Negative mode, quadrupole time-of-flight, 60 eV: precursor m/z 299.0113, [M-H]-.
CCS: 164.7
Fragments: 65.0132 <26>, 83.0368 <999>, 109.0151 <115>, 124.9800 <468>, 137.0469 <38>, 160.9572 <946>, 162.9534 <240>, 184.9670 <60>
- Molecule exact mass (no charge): 300.0181
- Deduce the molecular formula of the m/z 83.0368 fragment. C2H3N4-
- Identify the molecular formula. C11H10Cl2N4O2
- Unsaturation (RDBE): 8
- Putative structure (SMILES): CC(Oc1cccc(Cl)c1Cl)C(=O)Nc1nnc[nH]1
- Common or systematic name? 2-(2,3-dichlorophenoxy)-N-(4H-1,2,4-triazol-3-yl)propanamide
